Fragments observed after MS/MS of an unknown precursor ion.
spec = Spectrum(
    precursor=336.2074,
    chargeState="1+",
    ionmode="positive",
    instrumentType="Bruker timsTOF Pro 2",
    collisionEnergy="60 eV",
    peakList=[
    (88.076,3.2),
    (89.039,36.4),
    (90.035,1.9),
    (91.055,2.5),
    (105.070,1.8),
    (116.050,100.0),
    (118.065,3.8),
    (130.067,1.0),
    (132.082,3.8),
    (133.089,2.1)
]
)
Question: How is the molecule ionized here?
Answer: [M+H]+
Question: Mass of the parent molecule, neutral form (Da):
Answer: 335.1998
Question: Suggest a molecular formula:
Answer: C21H25N3O
Question: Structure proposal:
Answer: Cc1cccc(C(CNCc2cccc(C#N)c2)N2CCOCC2)c1
